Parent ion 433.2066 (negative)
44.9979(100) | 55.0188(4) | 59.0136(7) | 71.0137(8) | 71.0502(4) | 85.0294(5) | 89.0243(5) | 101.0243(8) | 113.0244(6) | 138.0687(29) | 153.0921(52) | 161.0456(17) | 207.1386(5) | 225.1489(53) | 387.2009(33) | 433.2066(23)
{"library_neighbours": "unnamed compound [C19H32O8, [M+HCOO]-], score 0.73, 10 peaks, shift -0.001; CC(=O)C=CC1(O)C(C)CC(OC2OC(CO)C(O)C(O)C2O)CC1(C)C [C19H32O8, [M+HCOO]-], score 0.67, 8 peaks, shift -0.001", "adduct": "[M+HCOO]-", "neutral_mass": "388.2097", "candidate_formulas": "C13H33FN6O2S2 (-1.7 ppm), C19H31F2N2O2P (-1.9 ppm), C19H32O8 (-3.4 ppm); 32 CHNOPSFCl formulas within 5 ppm", "formula": "C19H32O8", "smiles": "O1C(CO)C(O)C(O)C(O)C1OC(C)C=CC1(O)C(C)CC(=O)CC1(C)C", "name": "Dihydroroseoside", "instrument": "Orbitrap ID-X, MSn scans merged into one pseudo-MS2", "collision_energy": "merged NCE 20/30/40/60"}
